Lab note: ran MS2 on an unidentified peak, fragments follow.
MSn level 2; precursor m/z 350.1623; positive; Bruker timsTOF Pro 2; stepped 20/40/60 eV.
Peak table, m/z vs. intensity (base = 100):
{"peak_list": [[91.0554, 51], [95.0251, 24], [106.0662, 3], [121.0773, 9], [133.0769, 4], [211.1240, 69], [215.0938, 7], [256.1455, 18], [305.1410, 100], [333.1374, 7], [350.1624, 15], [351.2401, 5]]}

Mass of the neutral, [M+H]+ basis: 350.1623 - 1.0073 = 349.1550 Da
10 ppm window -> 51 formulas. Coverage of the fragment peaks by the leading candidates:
C16H20FN5O3 0.0 ppm, 98%
C17H24N3O3P -1.4 ppm, 98%
C19H19N5O2 +3.3 ppm, 98%
Tied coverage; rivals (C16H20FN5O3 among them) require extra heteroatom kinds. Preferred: C19H19N5O2, +3.3 ppm, RDBE 13.
Explained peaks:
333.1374 C19H17N4O2+, loss of ammonia (H3N)
305.1410 C18H17N4O+, loss of formamide (or NH3 + CO) (CH3NO)
256.1455 C15H18N3O+, loss of C4H2N2O
211.1240 C14H15N2+, loss of C5H5N3O2
121.0773 C7H9N2+, loss of C12H11N3O2
95.0251 C4H3N2O+, loss of C15H17N3O
91.0554 C7H7+, loss of C12H13N5O2; benzyl/tropylium
For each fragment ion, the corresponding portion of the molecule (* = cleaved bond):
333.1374 *C(=O)CN(Cc1ccccc1)c1cccc(NC(=O)c2cnc[nH]2)c1
305.1410 *CN(Cc1ccccc1)c1cccc(NC(=O)c2cnc[nH]2)c1
256.1455 *Nc1cccc(N(CC(N)=O)Cc2ccccc2)c1
211.1240 *CN(Cc1ccccc1)c1cccc(N*)c1
Verdict: c1ccc(N(CC(N)=O)Cc2ccccc2)cc1NC(=O)c1cnc[nH]1 (formula C19H19N5O2).
